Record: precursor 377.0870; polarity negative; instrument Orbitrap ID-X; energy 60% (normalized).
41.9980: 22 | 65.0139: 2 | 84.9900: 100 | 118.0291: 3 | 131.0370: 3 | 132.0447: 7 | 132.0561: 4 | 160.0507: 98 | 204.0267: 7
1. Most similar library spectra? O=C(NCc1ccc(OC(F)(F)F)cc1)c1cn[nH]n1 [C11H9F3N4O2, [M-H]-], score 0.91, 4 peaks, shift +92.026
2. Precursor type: [M-H]-
3. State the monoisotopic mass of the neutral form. 378.0940
4. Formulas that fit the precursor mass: C13H19ClN4O7 (+0.1 ppm), C17H13F3N4O3 (+0.8 ppm), C20H21ClFO2P (-2.4 ppm), C10H24FN4O4PS2 (-4.7 ppm); 81 CHNOPSFCl formulas within 5 ppm
5. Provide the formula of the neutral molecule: C17H13F3N4O3
6. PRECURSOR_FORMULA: C17H12F3N4O3-
7. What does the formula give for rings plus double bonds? 12
8. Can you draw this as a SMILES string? O=C(c1cccc(OC(F)(F)F)c1)N1CCc2nc3cc[nH]n3c(=O)c2C1
